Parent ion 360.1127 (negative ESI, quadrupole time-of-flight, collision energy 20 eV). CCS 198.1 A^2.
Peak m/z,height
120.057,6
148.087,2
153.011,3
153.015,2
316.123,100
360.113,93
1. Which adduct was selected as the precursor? [M-H]-
2. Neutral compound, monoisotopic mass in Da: 361.1193
3. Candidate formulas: C10H22Cl2FN7O2 (+1.0 ppm), C18H20ClN3O3 (+1.8 ppm), C14H24ClF3NO2P (+4.0 ppm), C13H26ClF2N3S2 (-6.9 ppm); 89 CHNOPSFCl formulas within 10 ppm
4. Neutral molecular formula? C18H20ClN3O3
5. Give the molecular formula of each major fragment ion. 316.123 C17H19ClN3O-, 120.057 C6H6N3-
6. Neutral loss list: CO2 (carbon dioxide) to 316.123
7. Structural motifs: carboxylic acid, tertiary amine, benzene ring, morpholine, aryl chloride
8. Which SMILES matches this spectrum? CC1(C)COC(c2cccc(Cl)c2)CN1Cc1cnc(C(=O)O)cn1
9. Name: 5-{[2-(3-chlorophenyl)-5,5-dimethylmorpholin-4-yl]methyl}pyrazine-2-carboxylic acid
